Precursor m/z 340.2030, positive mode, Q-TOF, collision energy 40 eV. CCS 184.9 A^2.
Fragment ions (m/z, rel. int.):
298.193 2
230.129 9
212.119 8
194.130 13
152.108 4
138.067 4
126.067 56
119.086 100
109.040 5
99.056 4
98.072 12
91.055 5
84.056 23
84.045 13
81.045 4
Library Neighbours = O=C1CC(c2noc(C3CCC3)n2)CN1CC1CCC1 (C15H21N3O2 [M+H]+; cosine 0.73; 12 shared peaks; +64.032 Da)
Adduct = [M+H]+
Neutral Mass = 339.1947
Candidate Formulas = C17H26FN3O3 (-0.3 ppm), C20H25N3O2 (+3.1 ppm), C15H31FNO4P (-5.2 ppm), C13H30FN5S2 (+9.0 ppm); 27 CHNOPSFCl formulas within 10 ppm
Formula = C20H25N3O2
Fragments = 230.129 C13H16N3O+; 212.119 C13H14N3+; 194.130 C10H16N3O+; 126.067 C5H8N3O+; 119.086 C9H11+; 109.040 C5H5N2O+; 91.055 C7H7+; 84.045 C4H6NO+
Smiles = Cc1ccc(C)c(Cc2nc(C3CC(=O)N(CC4CCC4)C3)no2)c1
